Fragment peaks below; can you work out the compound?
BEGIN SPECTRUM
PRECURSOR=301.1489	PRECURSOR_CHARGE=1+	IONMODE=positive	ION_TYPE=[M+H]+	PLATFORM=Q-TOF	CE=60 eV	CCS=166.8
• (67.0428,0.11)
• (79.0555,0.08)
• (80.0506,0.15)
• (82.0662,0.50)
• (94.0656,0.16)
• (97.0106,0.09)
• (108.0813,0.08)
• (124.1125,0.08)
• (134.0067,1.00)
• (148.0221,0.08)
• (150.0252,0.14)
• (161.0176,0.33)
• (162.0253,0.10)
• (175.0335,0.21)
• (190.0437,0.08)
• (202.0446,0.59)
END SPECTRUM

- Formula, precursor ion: C16H21N4S+
- Annotate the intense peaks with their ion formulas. 202.0446 C10H8N3S+, 175.0335 C9H7N2S+, 162.0253 C8H6N2S+, 161.0176 C8H5N2S+, 94.0656 C6H8N+, 82.0662 C5H8N+, 80.0506 C5H6N+, 67.0428 C4H5N+
- Which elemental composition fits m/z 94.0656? C6H8N+
- Empirical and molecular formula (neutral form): C16H20N4S
- Degrees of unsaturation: 9
- What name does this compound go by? N-(1-cyclopropyl-5-methylpyrrolidin-3-yl)-6-(thiophen-2-yl)pyrazin-2-amine
- SMILES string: CC1CC(Nc2cncc(-c3cccs3)n2)CN1C1CC1
